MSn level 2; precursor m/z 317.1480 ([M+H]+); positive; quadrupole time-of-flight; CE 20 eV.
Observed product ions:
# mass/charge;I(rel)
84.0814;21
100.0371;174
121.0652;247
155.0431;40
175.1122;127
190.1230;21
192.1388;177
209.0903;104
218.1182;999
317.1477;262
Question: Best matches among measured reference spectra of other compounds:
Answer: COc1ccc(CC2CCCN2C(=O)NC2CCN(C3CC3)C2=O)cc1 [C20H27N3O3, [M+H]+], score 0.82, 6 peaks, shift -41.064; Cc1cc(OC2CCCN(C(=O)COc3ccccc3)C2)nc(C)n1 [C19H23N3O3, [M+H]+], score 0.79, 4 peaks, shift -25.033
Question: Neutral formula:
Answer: C15H19F3N2O2
Question: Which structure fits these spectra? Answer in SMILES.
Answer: COc1ccccc1CC1CCCN1C(=O)NCC(F)(F)F
